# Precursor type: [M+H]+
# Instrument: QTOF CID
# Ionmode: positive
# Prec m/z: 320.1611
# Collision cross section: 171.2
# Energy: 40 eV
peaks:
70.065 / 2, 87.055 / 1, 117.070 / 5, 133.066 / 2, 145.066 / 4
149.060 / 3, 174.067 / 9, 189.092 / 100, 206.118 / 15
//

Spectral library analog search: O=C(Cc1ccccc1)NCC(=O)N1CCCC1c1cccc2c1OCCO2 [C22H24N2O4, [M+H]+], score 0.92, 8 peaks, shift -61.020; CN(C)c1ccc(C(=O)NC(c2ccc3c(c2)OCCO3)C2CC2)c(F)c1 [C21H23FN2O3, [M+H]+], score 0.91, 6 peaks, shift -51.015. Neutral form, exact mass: 319.1532. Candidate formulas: C8H23ClFN7O3 (+1.0 ppm), C16H21N3O4 (+1.9 ppm), C14H23F2N3OS (+2.6 ppm), C11H21F4N3O3 (+6.0 ppm), C17H22FN3S (+6.2 ppm); 30 CHNOPSFCl formulas within 10 ppm. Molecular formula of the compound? C16H21N3O4. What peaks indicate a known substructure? 70.065 = pyrrolinium (proline/pyrrolidine immonium). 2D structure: CC(NC(N)=O)C(=O)N1CCCC1c1cccc2c1OCCO2.
